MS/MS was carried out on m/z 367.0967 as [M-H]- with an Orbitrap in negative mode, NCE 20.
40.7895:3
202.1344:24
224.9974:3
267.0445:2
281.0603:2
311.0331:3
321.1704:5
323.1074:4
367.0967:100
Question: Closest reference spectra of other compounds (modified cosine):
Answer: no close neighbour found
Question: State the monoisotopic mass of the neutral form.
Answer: 368.1042
Question: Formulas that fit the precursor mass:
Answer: C10H19ClFN8O2P (-0.4 ppm), C16H20N2O6S (-0.6 ppm), C19H16F4O3 (+1.1 ppm), C10H21N6O5PS (+2.2 ppm); 68 CHNOPSFCl formulas within 5 ppm
Question: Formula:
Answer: C16H20N2O6S
Question: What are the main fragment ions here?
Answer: 323.1074 C15H19N2O4S-
Question: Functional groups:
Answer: carboxylic acid, ester, thiophene, pyrimidine
Question: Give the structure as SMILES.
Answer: Cc1c(C(=O)O)sc2[nH]c(=O)n(C(C)(C)C(=O)OC(C)(C)C)c(=O)c12
